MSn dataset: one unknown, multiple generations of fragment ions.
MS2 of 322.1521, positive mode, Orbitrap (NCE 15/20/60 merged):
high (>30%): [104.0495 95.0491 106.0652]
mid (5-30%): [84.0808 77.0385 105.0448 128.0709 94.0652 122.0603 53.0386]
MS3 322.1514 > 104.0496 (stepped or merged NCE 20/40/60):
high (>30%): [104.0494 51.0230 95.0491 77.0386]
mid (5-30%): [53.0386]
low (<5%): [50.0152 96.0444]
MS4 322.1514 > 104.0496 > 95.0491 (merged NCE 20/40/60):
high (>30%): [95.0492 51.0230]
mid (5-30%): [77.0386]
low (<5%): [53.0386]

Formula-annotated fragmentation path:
C14H20N5O4+ -(C7H14N4O4)-> C7H6N+
ADDUCT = [M+H]+
FORMULA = C14H19N5O4
SMILES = [N-]=[N+]=Nc1ccccc1COC(=O)NCCCCC(N)C(=O)O
